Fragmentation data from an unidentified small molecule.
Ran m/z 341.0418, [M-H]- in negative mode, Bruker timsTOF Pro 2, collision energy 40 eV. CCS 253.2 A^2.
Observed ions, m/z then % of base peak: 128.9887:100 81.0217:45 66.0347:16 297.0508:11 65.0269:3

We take [M-H]-, so the intact neutral weighs 341.0418 + 1.0073 = 342.0491 Da.
Taking C14H12F2N2O4S from the 128 candidates at 10 ppm (+1.4 ppm error, RDBE 9).
Reading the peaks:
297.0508 C13H11F2N2O2S-, loss of carbon dioxide (CO2)
128.9887 C4H3NO2S-, loss of C10H8F2NO2
81.0217 C4H3NO-, loss of C10H8F2NO3S
66.0347 C4H4N-, loss of C10H7F2NO4S
Structure: O=C(O)c1cc(S(=O)(=O)N2Cc3ccccc3C(F)(F)C2)c[nH]1 (C14H12F2N2O4S).
